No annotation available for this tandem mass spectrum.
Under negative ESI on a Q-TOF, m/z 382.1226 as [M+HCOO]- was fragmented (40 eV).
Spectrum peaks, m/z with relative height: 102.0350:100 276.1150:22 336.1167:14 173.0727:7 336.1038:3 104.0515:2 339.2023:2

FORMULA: C19H19N3OS
GROUPS: amide, aniline nitrogen, nitrile, thioether, benzene ring
SMILES: N#Cc1ccc(CNc2cccc(C(=O)N3CCSCC3)c2)cc1
NAME: 4-({[3-(thiomorpholine-4-carbonyl)phenyl]amino}methyl)benzonitrile
